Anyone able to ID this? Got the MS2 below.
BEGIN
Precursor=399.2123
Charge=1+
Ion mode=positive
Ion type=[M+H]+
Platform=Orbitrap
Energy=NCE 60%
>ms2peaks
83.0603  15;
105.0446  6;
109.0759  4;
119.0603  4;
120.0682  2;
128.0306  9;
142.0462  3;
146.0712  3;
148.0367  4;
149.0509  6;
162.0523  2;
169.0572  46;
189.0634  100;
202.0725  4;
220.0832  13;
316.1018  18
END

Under [M+H]+, neutral M equals 399.2123 - 1.0073 = 398.2050 Da.
5 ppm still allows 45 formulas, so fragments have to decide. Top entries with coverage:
C15H35ClN6S2 -0.7 ppm, 74%
C14H31ClN6O5 +1.5 ppm, 75%
C14H27N10O2P -1.5 ppm, 69%
C13H31N6O6P +1.9 ppm, 78%
C18H25F3N6O +2.1 ppm, 87%
Fragment-based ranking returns C18H25F3N6O; error = +2.1 ppm, RDBE = 8.
Reading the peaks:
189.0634 C8H8F3N2+, loss of C10H18N4O
169.0572 C8H7F2N2+, loss of C10H19FN4O
149.0509 C8H6FN2+, loss of C10H20F2N4O
119.0603 C7H7N2+, loss of C11H19F3N4O
109.0759 C6H9N2+, loss of C12H17F3N4O
105.0446 C6H5N2+, loss of C12H21F3N4O
83.0603 C4H7N2+, loss of C14H19F3N4O
Product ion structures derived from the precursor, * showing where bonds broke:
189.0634 *C(CC(*)C(F)(F)F)c1cnn(C)c1
109.0759 *CC(*)c1cnn(C)c1
105.0446 *CC(*)c1cnn(C)c1
83.0603 *c1cnn(C)c1
Spectrum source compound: CCCN(CCC)C(=O)c1cc2n(n1)C(C(F)(F)F)CC(c1cnn(C)c1)N2, C18H25F3N6O.
